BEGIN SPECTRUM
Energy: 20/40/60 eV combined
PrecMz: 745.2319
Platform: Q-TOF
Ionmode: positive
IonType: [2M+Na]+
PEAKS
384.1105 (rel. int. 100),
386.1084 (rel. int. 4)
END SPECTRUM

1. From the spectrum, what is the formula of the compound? C16H19N5O3S
2. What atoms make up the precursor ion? C32H38N10NaO6S2+
